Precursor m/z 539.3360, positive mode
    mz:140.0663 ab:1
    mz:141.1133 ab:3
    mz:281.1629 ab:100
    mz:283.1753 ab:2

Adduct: [2M+Na]+
Formula: C16H22N2O
Precursor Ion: C32H44N4NaO2+
Fragments: 281.1629 C16H22N2NaO+
Instrument: Bruker timsTOF Pro 2
Collision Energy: 20 eV
Ccs: 228.9
